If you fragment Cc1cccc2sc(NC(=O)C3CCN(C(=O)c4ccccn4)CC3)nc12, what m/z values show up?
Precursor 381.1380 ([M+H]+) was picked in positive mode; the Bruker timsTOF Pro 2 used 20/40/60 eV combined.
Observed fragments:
78.034[32] C5H4N+, 106.029[26] C6H4NO+, 135.056[14] C7H7N2O+, 165.049[63] C8H9N2S+, 189.103[45] C11H13N2O+, 217.098[41] C12H13N2O2+, 258.107[5] C14H16N3S+, 270.070[23] C14H12N3OS+, 381.138[100] C20H21N4O2S+
Collision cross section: 184.5
